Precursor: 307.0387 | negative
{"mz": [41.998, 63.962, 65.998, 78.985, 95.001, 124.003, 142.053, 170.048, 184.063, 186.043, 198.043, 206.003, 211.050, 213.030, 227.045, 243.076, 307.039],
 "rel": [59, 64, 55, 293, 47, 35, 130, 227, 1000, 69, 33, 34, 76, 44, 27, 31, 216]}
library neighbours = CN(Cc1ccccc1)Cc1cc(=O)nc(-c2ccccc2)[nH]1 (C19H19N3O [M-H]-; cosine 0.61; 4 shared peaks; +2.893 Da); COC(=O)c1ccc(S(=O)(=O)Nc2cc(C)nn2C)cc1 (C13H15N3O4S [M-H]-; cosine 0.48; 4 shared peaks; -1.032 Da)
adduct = [M-H]-
formula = C13H12N2O5S
precursor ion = C13H11N2O5S-
smiles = COC(=O)c1c(S(C)(=O)=O)[nH]c(-c2ccccc2)nc1=O
instrument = Orbitrap ID-X
collision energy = NCE 45%
